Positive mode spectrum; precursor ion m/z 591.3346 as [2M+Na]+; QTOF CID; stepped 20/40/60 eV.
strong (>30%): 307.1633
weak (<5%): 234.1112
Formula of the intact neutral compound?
C14H24N2O4
Assigned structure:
CCOC1CC(C(=O)N2CCCC2(COC)C(N)=O)C1
